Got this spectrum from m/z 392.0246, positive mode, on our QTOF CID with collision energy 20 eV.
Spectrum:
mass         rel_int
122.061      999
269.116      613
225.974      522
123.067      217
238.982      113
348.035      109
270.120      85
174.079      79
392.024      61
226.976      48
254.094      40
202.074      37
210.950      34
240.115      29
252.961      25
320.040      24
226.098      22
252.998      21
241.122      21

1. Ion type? [M+H]+
2. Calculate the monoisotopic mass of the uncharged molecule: 391.0168
3. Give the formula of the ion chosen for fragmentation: C16H15BrN3O4+
4. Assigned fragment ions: 348.035 C15H15BrN3O2+; 269.116 C15H15N3O2+; 254.094 C14H12N3O2+; 238.982 C9H8BrN2O+; 210.950 C7H4BrN2O+; 122.061 C7H8NO+
5. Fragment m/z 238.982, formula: C9H8BrN2O+
6. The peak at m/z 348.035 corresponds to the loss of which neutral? CO2
7. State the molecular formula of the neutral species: C16H14BrN3O4
8. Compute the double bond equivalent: 11
9. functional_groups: methoxy; benzene ring; aryl bromide
10. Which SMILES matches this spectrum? COc1ccc(-c2noc(=O)n2Cc2cc(C3CC3)no2)cc1Br
